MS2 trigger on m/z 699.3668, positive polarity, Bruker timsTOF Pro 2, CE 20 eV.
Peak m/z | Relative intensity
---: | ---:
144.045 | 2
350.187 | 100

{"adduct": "[2M+H]+", "formula": "C21H23N3O2", "fragments": "350.187 C21H24N3O2+", "name": "1-(1H-indole-6-carbonyl)-N-(3-methoxyphenyl)piperidin-4-amine", "smiles": "c1(NC2CCN(C(=O)c3ccc4cc[nH]c4c3)CC2)cccc(OC)c1"}
